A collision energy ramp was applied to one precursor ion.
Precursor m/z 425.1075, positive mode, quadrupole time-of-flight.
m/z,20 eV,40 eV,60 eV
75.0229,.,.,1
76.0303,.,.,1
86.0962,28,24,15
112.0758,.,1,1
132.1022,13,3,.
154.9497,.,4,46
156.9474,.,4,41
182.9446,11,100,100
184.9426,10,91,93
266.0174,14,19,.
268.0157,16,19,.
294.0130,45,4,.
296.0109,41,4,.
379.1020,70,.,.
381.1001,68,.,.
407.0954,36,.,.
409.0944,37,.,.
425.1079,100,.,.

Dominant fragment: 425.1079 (C19H26BrN2O4+) at low energy, 182.9446 (C7H4BrO+) at high energy.
adduct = [M+H]+
formula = C19H25BrN2O4
smiles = CCCC(C)(NC(=O)C1CCN(C(=O)c2ccc(Br)cc2)CC1)C(=O)O
